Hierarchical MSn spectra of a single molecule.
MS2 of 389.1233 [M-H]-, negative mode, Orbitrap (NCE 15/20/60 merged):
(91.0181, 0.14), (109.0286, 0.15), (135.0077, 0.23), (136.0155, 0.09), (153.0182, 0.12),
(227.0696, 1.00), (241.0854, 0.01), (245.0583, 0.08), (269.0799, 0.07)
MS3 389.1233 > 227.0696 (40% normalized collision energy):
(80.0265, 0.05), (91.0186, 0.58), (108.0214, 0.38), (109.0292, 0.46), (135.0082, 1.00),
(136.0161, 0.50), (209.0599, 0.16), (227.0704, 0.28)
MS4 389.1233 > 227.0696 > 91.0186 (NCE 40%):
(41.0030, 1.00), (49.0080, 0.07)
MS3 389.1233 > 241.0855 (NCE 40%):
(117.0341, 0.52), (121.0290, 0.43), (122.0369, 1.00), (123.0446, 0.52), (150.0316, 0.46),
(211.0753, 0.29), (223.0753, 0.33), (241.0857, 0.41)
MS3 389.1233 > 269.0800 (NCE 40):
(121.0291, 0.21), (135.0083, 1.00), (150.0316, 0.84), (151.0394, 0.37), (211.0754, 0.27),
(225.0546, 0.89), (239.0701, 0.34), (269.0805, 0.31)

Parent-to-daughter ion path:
C20H21O8- -(C6H10O5)-> C14H11O3- -(C8H8O2)-> C6H3O-
C20H21O8- -(C5H8O5)-> C15H13O3-
C20H21O8- -(C4H8O4)-> C16H13O4-
{"formula": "C20H22O8", "class": "Stilbenes", "smiles": "O=C(Cc1ccccc1)c1ccc(OC2OC(CO)C(O)C(O)C2O)cc1O"}
